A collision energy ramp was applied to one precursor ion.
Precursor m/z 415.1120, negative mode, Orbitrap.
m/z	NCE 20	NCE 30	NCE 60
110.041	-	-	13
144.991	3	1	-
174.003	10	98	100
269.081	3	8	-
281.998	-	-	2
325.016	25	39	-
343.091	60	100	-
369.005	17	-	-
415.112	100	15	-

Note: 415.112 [C21H20FN2O4S-] is the top peak at low CE, replaced by 174.003 [C6H5FNO2S-] once the energy is high.
ADDUCT	[M-H]-
FRAGMENTS	174.003 C6H5FNO2S-
FORMULA	C21H21FN2O4S
NAME	Ramatroban
SMILES	O=C(O)CCn1c2c(c3ccccc31)CC(NS(=O)(=O)c1ccc(F)cc1)CC2
